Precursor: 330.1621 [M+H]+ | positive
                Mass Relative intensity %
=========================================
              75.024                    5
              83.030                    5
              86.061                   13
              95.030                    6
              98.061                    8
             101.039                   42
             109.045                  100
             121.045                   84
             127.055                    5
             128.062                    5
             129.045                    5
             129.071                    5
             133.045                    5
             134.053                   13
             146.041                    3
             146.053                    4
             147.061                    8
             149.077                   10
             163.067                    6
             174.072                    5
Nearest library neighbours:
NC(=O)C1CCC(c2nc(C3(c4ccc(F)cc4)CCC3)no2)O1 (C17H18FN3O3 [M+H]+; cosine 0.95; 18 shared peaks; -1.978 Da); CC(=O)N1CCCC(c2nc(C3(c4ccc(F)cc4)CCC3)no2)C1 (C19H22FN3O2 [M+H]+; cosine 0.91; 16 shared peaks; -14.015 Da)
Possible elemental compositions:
C18H20FN3O2 (+2.6 ppm), C8H18F3N9O2 (+3.9 ppm), C17H28ClNOS (-9.7 ppm); 42 CHNOPSFCl formulas within 10 ppm
Molecular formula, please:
C18H20FN3O2
Structure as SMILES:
O=C1CCCN1CCc1nc(C2(c3ccc(F)cc3)CCC2)no1
Which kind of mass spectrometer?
Bruker timsTOF Pro 2
Energy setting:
60 eV
CCS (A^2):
175.3
